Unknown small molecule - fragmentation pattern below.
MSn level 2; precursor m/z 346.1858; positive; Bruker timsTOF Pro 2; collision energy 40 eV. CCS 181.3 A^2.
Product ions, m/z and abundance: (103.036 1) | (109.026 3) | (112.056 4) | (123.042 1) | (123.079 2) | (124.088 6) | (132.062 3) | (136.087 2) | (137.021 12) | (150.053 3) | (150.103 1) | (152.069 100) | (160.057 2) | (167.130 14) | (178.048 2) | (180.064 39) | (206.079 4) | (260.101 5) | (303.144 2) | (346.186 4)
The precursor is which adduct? [M+H]+. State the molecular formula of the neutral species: C15H22F3N5O. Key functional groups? amide, tertiary amine, aniline nitrogen, piperazine, pyrrolidine, pyrazole, trifluoromethyl. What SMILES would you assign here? CN1CC(C(=O)N2CCN(c3cnn(C)c3)CC2)C(C(F)(F)F)C1.
